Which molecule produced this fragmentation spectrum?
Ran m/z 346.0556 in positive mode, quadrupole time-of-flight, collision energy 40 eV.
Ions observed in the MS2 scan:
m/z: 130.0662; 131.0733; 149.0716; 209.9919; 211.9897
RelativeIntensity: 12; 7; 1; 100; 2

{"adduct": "[M+H]+", "formula": "C16H16BrN3O", "smiles": "O=C(CN1CCc2ccc(Br)cc21)NCc1ccccn1"}
